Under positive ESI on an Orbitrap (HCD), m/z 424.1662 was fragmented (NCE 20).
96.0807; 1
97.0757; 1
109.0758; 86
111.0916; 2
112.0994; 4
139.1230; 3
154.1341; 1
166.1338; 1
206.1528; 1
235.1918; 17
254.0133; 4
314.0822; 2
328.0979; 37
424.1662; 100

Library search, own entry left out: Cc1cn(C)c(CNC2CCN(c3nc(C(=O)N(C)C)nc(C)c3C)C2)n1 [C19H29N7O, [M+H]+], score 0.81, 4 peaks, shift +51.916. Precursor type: [M+H]+. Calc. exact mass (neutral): 423.1593. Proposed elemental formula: C20H27Cl2N5O. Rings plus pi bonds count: 9. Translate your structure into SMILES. CCn1ccnc1CN1CCCN(C(C)C(=O)Nc2cccc(Cl)c2Cl)CC1.
